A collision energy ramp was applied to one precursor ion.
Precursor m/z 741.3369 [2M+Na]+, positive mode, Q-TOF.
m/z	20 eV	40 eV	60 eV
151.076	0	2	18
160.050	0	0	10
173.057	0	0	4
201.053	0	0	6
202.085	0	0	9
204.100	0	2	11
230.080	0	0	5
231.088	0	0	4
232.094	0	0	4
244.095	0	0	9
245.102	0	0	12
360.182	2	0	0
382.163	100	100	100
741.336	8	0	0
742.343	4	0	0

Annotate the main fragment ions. 382.163 C20H25NNaO5+, 204.100 C10H15NNaO2+, 151.076 C9H11O2+
What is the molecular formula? C20H25NO5
Resolved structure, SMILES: COc1ccc(CN(C)C(=O)COc2ccc(C)cc2OC)c(OC)c1
Proposed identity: N-[(2,4-dimethoxyphenyl)methyl]-2-(2-methoxy-4-methylphenoxy)-N-methylacetamide
